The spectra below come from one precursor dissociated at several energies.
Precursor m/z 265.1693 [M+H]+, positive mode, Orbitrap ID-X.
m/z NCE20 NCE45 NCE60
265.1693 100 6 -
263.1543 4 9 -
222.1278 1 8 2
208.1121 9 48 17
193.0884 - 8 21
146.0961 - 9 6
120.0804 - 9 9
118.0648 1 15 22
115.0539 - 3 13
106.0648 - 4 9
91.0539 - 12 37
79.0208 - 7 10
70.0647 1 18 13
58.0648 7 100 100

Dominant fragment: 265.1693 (C18H21N2+) at low energy, 58.0648 (C3H8N+) at high energy.
Top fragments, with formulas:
208.1121 C15H14N+, 193.0884 C14H11N+, 118.0648 C8H8N+, 115.0539 C9H7+, 91.0539 C7H7+, 70.0647 C4H8N+, 58.0648 C3H8N+
Formula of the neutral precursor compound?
C18H20N2
What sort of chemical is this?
Organoheterocyclic compounds > Benzazepines > Dibenzazepines
Report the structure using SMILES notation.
CN1CCN2c3ccccc3Cc3ccccc3C2C1
Which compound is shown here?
mianserin
